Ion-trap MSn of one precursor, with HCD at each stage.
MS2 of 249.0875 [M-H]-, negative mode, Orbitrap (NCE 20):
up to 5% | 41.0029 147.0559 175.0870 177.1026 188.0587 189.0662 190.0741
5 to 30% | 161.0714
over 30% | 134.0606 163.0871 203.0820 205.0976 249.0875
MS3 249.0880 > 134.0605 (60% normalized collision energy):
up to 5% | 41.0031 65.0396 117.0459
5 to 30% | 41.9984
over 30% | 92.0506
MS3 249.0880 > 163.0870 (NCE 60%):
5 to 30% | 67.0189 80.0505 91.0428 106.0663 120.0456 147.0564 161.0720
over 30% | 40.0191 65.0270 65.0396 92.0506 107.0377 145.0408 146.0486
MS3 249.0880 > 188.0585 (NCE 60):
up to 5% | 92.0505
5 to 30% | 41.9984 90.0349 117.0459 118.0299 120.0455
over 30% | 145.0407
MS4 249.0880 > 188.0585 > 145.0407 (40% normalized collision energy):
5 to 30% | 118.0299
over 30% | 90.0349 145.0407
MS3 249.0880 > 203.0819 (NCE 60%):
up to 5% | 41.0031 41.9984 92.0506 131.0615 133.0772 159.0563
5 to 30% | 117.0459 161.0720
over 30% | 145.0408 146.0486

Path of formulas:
C12H13N2O4- -(C4H5NO3)-> C8H8NO-
C12H13N2O4- -(C3H2O3)-> C9H11N2O-
C12H13N2O4- -(C2H5O2)-> C10H8N2O2- -(C2H3O)-> C8H5N2O-
C12H13N2O4- -(CH2O2)-> C11H11N2O2-
FORMULA	C12H14N2O4
SMILES	c1cc(C(=O)N(C)CC(=O)O)ccc1NC(C)=O
